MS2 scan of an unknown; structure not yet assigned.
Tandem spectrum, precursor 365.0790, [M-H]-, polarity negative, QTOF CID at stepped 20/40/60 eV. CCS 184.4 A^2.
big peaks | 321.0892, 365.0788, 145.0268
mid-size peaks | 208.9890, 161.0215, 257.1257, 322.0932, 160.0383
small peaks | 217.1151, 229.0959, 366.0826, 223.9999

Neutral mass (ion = [M-H]-): 365.0790 + 1.0073 = 366.0863 Da.
Of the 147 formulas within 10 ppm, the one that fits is C14H17F3N2O4S (+0.4 ppm, RDBE 6).
My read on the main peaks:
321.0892 C13H16F3N2O2S-, loss of carbon dioxide (CO2)
208.9890 C7H4F3O2S-, loss of C7H12N2O2
145.0268 C7H4F3-, loss of C7H12N2O4S
Structure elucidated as CC(C(=O)O)N1CCN(S(=O)(=O)c2ccc(C(F)(F)F)cc2)CC1; its formula is C14H17F3N2O4S.
